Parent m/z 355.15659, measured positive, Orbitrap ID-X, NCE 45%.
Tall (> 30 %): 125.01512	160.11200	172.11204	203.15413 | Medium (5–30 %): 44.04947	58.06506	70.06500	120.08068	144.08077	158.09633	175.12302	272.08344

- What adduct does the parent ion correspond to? [M+H]+
- Formula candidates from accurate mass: C20H23N2O2P (-1.1 ppm), C12H19FN10S (-1.6 ppm), C21H23ClN2O (-1.6 ppm), C22H26S2 (+4.9 ppm); 35 CHNOPSFCl formulas within 5 ppm
- Which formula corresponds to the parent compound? C21H23ClN2O
- Exercise: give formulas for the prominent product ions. 203.15413 C13H19N2+; 172.11204 C12H14N+; 160.11200 C11H14N+; 144.08077 C10H10N+; 125.01512 C7H6Cl+; 120.08068 C8H10N+; 70.06500 C4H8N+; 44.04947 C2H6N+
- What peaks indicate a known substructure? 125.01512 = chlorobenzyl
- Give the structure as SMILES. Cc1ccc2c(c1)C1CN(C)CCC1N2C(=O)Cc1ccc(Cl)cc1
